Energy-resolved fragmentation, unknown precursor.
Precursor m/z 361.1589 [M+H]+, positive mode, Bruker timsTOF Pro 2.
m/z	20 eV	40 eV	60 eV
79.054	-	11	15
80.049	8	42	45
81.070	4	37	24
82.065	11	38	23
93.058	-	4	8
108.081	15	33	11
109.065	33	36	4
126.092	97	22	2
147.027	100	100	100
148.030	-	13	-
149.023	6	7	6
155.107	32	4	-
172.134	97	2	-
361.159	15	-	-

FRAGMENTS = 172.134 C9H18NO2+; 155.107 C9H15O2+; 147.027 C9H7S+; 126.092 C7H12NO+; 109.065 C7H9O+; 108.081 C7H10N+; 82.065 C5H8N+; 81.070 C6H9+
FORMULA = C19H24N2O3S
SMILES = CCOC1CC(NC(=O)NCc2csc3ccccc23)C12CCCO2
